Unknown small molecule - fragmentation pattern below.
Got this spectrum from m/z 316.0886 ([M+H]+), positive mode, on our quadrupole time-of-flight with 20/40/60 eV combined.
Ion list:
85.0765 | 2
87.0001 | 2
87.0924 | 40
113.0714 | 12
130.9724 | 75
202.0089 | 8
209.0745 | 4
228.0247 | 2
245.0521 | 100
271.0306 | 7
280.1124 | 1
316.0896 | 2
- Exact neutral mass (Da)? 315.0808
- formula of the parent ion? C13H19ClN3O2S+
- What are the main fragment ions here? 245.0521 C10H14ClN2OS+; 202.0089 C8H9ClNOS+; 130.9724 C5H4ClS+; 113.0714 C5H9N2O+; 87.0924 C4H11N2+
- Suggest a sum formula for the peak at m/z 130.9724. C5H4ClS+
- Identify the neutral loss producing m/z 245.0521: C3H5NO
- What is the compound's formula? C13H18ClN3O2S
- Rings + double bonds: 6
- Detected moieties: amide; urea; piperazine; thiophene; aryl chloride
- Tentative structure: CCNC(=O)N1CCN(C(=O)Cc2ccc(Cl)s2)CC1
